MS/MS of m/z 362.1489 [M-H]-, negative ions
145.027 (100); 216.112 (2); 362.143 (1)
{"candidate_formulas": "C14H26FN5OS2 (-0.3 ppm), C19H20F3N3O (+0.9 ppm), C16H21F4N3O2 (-2.2 ppm), C21H21N3O3 (-5.8 ppm), C13H25ClF3N3O3 (+6.9 ppm); 67 CHNOPSFCl formulas within 10 ppm", "formula": "C19H20F3N3O", "groups": "amide, tertiary amine, benzene ring, pyridine, piperidine, trifluoromethyl", "smiles": "O=C(NC1CCN(Cc2ccccn2)CC1)c1cccc(C(F)(F)F)c1", "instrument": "Bruker timsTOF Pro 2", "collision_energy": "40 eV", "ccs": "192.7"}
